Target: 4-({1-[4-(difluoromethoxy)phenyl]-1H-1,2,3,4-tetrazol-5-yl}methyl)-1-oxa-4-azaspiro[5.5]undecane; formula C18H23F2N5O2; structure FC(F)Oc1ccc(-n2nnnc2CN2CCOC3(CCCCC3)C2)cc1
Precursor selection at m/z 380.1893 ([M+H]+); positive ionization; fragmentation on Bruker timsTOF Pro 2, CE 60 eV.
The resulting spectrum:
strong (>30%): 95.086 168.139
medium (5-30%): 67.055 70.066 74.061 86.060 93.070 138.128
weak (<5%): 72.081 79.055 81.070 140.144 147.056
CCS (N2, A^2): 195.3
